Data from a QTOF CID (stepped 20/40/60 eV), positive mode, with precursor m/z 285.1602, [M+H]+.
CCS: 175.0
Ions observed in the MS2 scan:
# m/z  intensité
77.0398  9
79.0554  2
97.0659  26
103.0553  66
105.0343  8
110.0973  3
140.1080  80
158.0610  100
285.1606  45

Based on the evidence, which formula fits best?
C17H20N2O2
Compound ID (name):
7-[(5-phenyl-1,3-oxazol-2-yl)methyl]-2-oxa-7-azaspiro[4.4]nonane
SMILES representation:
c1ccc(-c2cnc(CN3CCC4(CCOC4)C3)o2)cc1
